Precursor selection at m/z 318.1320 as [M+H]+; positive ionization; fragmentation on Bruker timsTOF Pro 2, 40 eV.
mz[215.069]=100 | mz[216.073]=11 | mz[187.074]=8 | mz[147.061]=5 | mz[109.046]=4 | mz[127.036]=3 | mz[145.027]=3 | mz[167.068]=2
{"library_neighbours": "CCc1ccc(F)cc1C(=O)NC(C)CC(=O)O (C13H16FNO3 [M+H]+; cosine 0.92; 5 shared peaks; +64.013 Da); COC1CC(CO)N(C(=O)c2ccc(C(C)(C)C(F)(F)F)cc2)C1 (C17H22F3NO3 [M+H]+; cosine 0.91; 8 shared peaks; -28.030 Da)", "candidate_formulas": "C12H19F4NO4 (-0.9 ppm), C15H18F3NO3 (+2.7 ppm), C13H23N3O2S2 (+4.9 ppm); 46 CHNOPSFCl formulas within 10 ppm", "formula": "C15H18F3NO3", "rdbe": "6", "groups": "carboxylic acid, amide, benzene ring, trifluoromethyl", "smiles": "CN(CCC(=O)O)C(=O)c1ccc(C(C)(C)C(F)(F)F)cc1"}
